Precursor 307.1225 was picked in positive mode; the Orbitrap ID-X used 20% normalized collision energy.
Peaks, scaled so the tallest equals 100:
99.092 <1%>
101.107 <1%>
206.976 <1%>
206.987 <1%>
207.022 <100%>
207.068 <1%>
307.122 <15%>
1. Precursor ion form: [M+H]+
2. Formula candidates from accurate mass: C14H18N4O2S (+0.6 ppm), C12H20FN2O4P (+2.5 ppm), C11H19FN4O3S (-3.2 ppm), C8H21Cl2FN6O (+4.7 ppm), C12H23N2O3PS (-4.8 ppm); 22 CHNOPSFCl formulas within 5 ppm
3. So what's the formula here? C14H18N4O2S
4. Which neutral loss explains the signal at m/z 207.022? C5H12N2
5. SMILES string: Cc1c(C(=O)N2CCN(C)CC2)sc2ncn(C)c(=O)c12
